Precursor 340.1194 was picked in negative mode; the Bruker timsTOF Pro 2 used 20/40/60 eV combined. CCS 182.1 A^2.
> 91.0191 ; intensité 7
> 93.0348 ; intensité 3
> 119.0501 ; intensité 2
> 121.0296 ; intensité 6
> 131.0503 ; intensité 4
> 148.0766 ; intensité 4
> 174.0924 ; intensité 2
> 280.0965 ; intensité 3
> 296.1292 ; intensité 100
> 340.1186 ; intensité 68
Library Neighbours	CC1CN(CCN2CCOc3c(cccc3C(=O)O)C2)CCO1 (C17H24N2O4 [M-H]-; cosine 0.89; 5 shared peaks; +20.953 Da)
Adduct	[M-H]-
Neutral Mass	341.1263
Formula	C19H19NO5
Fragments	296.1292 C18H18NO3-; 121.0296 C7H5O2-; 91.0191 C6H3O-
Groups	carboxylic acid; amide; benzene ring
Smiles	c1ccc(CCC(=O)NC(C)c2ccc3c(c2)OCO3)c(C(=O)O)c1
